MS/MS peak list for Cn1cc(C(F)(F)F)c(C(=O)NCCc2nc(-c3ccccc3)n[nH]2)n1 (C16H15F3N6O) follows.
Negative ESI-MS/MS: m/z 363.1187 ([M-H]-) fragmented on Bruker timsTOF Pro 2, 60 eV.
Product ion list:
strong (>30%): 109.021 [C5H2FN2-]
medium (5-30%): 89.014 [C5HN2-] 88.001 158.072 [C9H8N3-]
weak (<5%): 82.009 115.043
Collision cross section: 184.4
